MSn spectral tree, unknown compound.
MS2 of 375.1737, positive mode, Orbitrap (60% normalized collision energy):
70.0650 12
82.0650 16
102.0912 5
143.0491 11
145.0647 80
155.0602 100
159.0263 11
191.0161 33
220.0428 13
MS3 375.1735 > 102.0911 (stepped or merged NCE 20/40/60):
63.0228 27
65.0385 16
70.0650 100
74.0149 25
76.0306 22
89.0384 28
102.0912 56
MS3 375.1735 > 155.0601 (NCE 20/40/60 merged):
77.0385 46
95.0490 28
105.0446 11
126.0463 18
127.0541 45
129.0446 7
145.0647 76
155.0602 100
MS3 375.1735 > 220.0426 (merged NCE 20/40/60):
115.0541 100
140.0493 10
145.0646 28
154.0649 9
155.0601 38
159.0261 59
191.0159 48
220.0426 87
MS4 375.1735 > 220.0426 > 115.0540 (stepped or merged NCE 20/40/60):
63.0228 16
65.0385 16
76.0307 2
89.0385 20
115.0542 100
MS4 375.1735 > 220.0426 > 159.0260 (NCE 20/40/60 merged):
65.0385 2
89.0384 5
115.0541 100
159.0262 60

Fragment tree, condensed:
C20H27N2O3S+ -(C15H15NO2S)-> C5H12NO+
C20H27N2O3S+ -(C9H17NO)-> C11H10NO2S+ -(CH3NO2)-> C10H7S+
Adduct	[M+H]+
Formula	C20H26N2O3S
Smiles	COC1CCN(C2CCN(S(=O)(=O)c3cccc4ccccc34)CC2)C1
